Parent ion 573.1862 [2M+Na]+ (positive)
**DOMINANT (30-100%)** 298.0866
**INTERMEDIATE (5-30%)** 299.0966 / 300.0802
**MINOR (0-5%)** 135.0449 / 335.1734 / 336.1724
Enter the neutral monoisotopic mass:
275.0980
Candidate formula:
C15H17NO2S
Known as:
N-[2-(furan-2-yl)ethyl]-4,5,6,7-tetrahydro-1-benzothiophene-3-carboxamide
Predicted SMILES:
O=C(NCCc1ccco1)c1csc2c1CCCC2
Which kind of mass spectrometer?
Bruker timsTOF Pro 2
Collision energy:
40 eV
CCS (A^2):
233.4
